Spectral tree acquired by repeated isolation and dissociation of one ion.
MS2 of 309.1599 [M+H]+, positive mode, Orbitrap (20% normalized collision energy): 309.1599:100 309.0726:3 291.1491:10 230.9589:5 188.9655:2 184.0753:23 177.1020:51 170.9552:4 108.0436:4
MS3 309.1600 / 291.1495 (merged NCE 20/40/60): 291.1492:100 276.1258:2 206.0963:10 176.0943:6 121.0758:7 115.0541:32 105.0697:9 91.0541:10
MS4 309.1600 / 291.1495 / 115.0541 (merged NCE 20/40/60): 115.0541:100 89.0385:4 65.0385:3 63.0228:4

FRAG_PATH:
C19H21N2O2+, minus H2O gives C19H19N2O+, minus C10H12N2O gives C9H7+
formula	C19H20N2O2
smiles	O=C(CCc1ccccc1)Nc1cccc(N2CCCC2=O)c1
